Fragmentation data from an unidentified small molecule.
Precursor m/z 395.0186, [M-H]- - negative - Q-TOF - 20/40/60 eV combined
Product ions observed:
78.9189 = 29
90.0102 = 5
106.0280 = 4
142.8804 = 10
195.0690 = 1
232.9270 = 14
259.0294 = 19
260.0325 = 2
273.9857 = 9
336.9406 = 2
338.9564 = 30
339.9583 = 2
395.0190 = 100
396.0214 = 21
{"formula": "C15H17BrN4O2S", "groups": "nitrile, sulfonamide, benzene ring, pyrazole, aryl bromide", "smiles": "Cc1ccc(S(=O)(=O)Nc2nn(C(C)(C)C)cc2C#N)c(Br)c1"}
